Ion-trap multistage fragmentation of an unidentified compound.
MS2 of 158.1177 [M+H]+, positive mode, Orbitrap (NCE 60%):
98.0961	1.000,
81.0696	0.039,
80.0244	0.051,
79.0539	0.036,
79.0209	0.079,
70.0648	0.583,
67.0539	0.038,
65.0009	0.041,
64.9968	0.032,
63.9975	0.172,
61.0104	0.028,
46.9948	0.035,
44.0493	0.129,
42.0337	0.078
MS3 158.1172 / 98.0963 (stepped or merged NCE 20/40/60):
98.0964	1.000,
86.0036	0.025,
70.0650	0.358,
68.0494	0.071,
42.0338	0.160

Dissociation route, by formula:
C8H16NO2+, minus C2H4O2 gives C6H12N+
1. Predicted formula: C8H15NO2
2. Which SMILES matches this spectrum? CN1CCCCC1CC(=O)O
